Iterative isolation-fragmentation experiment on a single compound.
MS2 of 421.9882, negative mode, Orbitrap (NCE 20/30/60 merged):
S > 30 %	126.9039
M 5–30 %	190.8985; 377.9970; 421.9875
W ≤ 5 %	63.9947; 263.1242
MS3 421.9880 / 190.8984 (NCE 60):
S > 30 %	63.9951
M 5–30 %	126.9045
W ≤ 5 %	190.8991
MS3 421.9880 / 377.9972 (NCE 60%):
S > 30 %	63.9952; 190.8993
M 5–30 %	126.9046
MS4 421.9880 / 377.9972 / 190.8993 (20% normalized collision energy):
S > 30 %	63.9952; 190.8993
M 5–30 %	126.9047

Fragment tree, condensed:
C17H13INO4-, minus CO2 gives C16H13INO2-
Question: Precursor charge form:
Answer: [M-H]-
Question: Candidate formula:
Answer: C17H14INO4
Question: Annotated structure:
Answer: c1(C(C)C)cc2oc(=O)c(I)c(O)c2c(=O)n1-c1ccccc1
